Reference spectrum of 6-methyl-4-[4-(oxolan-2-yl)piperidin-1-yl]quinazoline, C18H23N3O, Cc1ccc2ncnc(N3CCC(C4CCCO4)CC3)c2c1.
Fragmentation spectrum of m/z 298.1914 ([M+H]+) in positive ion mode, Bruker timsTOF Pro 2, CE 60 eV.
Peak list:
strong (>30%): 145.076 [C9H9N2+] 157.064 172.087 [C10H10N3+]
medium (5-30%): 77.039 [C6H5+] 91.054 [C7H7+] 116.050 117.057 118.065 143.061 [C9H7N2+] 144.068 [C9H8N2+] 159.091 160.087 [C9H10N3+] 171.091 [C11H11N2+] 183.092 [C12H11N2+] 184.088 [C11H10N3+] 186.102 [C11H12N3+] 198.103 [C12H12N3+] 226.134 [C14H16N3+]
weak (<5%): 130.053 [C8H6N2+] 170.071 [C10H8N3+]
